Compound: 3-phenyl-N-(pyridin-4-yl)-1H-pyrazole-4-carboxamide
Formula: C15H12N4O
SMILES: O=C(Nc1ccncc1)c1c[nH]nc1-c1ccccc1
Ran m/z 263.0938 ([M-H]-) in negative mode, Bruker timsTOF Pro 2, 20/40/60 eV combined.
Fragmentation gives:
93.045	64	C5H5N2-
115.056	7
143.062	100	C9H7N2-
263.093	74	C15H11N4O-
